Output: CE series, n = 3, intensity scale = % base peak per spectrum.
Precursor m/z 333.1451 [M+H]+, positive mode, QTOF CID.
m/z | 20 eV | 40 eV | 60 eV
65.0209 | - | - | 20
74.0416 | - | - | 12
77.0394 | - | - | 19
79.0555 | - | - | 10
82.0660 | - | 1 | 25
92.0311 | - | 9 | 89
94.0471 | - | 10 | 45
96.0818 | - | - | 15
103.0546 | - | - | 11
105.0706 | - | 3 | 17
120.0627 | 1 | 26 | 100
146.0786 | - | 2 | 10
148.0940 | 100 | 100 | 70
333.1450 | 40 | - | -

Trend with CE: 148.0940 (C7H12F2N+) dominant early, 120.0627 (C5H8F2N+) dominant late.
Fragmentation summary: 148.0940 C7H12F2N+, 120.0627 C5H8F2N+, 103.0546 C8H7+, 96.0818 C6H10N+, 94.0471 C3H6F2N+, 92.0311 C3H4F2N+, 82.0660 C5H8N+, 74.0416 C3H5FN+. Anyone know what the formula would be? C15H22F2N2O2S. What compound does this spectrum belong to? N-[1-(2,2-difluoroethyl)piperidin-4-yl]-2-ethylbenzene-1-sulfonamide. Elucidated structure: O=S(=O)(NC1CCN(CC(F)F)CC1)c1ccccc1CC.
